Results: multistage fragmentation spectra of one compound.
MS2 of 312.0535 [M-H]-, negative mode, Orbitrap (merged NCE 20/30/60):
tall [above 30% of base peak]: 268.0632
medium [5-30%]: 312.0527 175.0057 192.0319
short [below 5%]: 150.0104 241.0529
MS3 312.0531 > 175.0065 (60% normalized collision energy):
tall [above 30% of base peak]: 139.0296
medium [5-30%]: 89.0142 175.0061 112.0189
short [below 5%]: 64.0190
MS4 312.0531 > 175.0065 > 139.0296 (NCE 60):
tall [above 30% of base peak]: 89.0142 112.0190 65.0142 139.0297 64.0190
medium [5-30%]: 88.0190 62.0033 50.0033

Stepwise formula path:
C16H11ClN3O2- -(C7H7NO2)-> C9H4ClN2- -(ClH)-> C9H3N2-
- Which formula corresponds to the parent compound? C16H12ClN3O2
- Into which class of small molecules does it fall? Organoheterocyclic compounds > Azoles > Pyrazoles
- Report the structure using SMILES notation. Nc1c(-c2ccc(Cl)cc2)cnn1-c1ccc(C(=O)O)cc1
